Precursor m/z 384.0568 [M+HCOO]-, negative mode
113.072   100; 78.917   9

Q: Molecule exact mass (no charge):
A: 339.0582
Q: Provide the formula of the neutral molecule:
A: C14H18BrN3O2
Q: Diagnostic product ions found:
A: 78.917 = bromide
Q: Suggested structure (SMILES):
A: C=CCNC(=O)CNC(=O)NCc1cccc(C)c1Br
Q: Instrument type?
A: Bruker timsTOF Pro 2
Q: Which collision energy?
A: 40 eV
Q: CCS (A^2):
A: 193.6
